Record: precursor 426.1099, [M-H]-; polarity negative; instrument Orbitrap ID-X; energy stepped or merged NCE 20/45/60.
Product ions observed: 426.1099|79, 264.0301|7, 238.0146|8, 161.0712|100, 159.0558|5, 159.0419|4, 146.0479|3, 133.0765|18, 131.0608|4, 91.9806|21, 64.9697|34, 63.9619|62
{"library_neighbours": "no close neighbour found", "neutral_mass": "427.1177", "formula": "C19H20F3N3O3S", "rdbe": "10", "smiles": "Cc1nn(CCNS(=O)(=O)Cc2ccc(C(F)(F)F)cc2)c(C)c1-c1ccco1"}
